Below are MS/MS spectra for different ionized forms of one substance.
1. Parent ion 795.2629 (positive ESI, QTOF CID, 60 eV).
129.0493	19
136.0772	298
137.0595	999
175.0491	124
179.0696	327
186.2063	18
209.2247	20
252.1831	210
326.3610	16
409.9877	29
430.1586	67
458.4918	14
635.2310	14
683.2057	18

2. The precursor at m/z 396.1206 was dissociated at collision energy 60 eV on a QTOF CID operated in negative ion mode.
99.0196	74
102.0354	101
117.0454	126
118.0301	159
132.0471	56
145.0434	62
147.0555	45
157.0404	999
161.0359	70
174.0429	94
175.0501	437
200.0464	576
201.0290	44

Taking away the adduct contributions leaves 397.1278 from 795.2629 as [2M+H]+, 397.1279 from 396.1206 as [M-H]-.
Formula	C20H19N3O6
Fragments	from the [2M+H]+ precursor, 179.0696 C10H11O3+; 175.0491 C9H7N2O2+; 137.0595 C8H9O2+; 136.0772 C8H10NO+
Smiles	COc1ccc(C(CC(=O)O)NC(=O)Cn2c(=O)[nH]c3ccccc3c2=O)cc1
Name	3-[2-(2,4-dioxo-1,2,3,4-tetrahydroquinazolin-3-yl)acetamido]-3-(4-methoxyphenyl)propanoic acid
